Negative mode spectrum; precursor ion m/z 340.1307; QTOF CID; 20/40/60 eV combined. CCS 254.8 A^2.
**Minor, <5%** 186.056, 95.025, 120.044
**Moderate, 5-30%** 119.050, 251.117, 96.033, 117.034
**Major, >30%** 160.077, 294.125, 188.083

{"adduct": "[M+HCOO]-", "formula": "C17H17N3O2", "precursor_ion": "C18H18N3O4-", "fragments": "294.125 C17H16N3O2-; 160.077 C10H10NO-; 119.050 C8H7O-", "groups": "urea, benzene ring, pyridine, furan", "smiles": "CC(NC(=O)NCc1cccnc1)c1cc2ccccc2o1"}
